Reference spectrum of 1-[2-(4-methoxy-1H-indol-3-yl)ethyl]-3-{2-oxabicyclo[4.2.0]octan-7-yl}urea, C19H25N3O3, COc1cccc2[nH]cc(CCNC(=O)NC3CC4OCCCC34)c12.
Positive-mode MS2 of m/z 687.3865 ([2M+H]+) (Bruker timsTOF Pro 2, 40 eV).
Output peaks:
128.107:59 162.090:13 174.092:63 191.117:12 217.097:31 344.199:100
